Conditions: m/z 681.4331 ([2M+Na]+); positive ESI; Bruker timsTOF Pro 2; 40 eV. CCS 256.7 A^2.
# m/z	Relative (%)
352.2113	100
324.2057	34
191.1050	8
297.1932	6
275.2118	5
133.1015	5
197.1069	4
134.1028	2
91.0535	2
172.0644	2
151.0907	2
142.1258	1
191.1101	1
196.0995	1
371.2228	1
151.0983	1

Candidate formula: C18H27N5O. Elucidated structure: n1nnn(Cc2c(C)cc(C)cc2C)c1N1CCCC(OC)CC1. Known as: 4-methoxy-1-{1-[(2,4,6-trimethylphenyl)methyl]-1H-1,2,3,4-tetrazol-5-yl}azepane.
